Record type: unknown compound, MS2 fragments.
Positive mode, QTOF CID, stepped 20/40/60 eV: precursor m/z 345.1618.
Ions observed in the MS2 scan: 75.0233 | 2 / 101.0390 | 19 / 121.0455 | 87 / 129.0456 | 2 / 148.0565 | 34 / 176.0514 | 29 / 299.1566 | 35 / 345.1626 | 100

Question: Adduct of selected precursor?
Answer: [M+H]+
Question: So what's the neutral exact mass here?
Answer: 344.1536
Question: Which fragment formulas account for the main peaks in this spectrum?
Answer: 299.1566 C18H20FN2O+, 176.0514 C10H7FNO+, 148.0565 C9H7FN+
Question: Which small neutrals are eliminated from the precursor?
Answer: CH2O2 (formic acid (or H2O + CO)) to 299.1566
Question: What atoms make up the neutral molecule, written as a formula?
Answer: C19H21FN2O3
Question: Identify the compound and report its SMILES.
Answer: C1CCCC2C1CC(C(=O)O)N2Cc1coc(-c2cccc(F)c2)n1
